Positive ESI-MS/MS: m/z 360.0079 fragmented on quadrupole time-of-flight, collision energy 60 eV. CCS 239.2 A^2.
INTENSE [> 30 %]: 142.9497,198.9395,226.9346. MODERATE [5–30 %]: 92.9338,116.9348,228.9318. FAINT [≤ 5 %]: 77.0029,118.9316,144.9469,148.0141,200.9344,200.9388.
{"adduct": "[M+H]+", "neutral_mass": "359.0004", "formula": "C13H14BrNO6", "rdbe": "7", "name": "2-[1-(7-bromo-1,3-dioxaindan-5-yl)-N-(2-methoxyethyl)formamido]acetic acid", "smiles": "COCCN(CC(=O)O)C(=O)c1cc(Br)c2c(c1)OCO2"}
